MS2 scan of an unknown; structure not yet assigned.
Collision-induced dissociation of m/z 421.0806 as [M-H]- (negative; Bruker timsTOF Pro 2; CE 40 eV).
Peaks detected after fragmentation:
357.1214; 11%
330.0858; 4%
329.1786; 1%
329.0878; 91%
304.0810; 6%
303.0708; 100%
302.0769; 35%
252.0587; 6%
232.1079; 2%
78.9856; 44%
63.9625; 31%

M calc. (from [M-H]-): 421.0806 + 1.0073 = 422.0879 Da
With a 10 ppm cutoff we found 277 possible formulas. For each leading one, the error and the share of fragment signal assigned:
C11H23ClN4O9S +1.1 ppm, 100%
C18H25ClFO4PS -1.2 ppm, 100%
C21H18N4O2S2 +1.8 ppm, 100%
Rather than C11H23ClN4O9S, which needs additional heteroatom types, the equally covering C21H18N4O2S2 is selected (+1.8 ppm, RDBE 15).
Here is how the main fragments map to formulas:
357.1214 C21H17N4S-, loss of sulfur dioxide (O2S)
329.0878 C19H13N4S-, loss of C2H4O2S
303.0708 C17H11N4S-, loss of C4H6O2S
302.0769 C18H12N3S-, loss of C3H5NO2S
252.0587 C14H10N3S-, loss of C7H7NO2S
78.9856 CH3O2S-, loss of C20H14N4S
63.9625 O2S-, loss of C21H17N4S
Substructures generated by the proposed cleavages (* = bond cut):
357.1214 *CCC(C*)Nc1nc(-c2ccccn2)nc2scc(-c3ccccc3)c12
303.0708 *Nc1nc(-c2ccccn2)nc2scc(-c3ccccc3)c12
This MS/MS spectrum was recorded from O=S1(=O)CCC(Nc2nc(-c3ccccn3)nc3scc(-c4ccccc4)c23)C1, which has the formula C21H18N4O2S2.
